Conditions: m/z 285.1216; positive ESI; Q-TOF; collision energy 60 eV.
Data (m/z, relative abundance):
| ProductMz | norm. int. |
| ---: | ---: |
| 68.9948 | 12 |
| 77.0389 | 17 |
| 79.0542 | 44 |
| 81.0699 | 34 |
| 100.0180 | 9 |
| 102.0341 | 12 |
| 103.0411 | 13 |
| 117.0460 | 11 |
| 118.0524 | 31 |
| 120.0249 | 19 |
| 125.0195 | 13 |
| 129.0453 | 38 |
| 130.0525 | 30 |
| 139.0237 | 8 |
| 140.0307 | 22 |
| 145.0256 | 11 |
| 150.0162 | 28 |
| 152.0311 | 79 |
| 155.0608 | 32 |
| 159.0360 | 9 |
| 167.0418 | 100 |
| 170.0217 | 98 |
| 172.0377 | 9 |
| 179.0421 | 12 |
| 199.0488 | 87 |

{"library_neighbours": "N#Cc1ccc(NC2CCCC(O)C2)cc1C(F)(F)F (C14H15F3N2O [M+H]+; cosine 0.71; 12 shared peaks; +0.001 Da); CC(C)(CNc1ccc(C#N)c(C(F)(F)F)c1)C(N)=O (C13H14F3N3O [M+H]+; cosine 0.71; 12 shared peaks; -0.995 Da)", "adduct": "[M+H]+", "formula": "C14H15F3N2O", "precursor_ion": "C14H16F3N2O+", "diagnostic_ions": "77.0389 = phenyl", "smiles": "N#Cc1ccc(NC2CCCCC2O)cc1C(F)(F)F"}
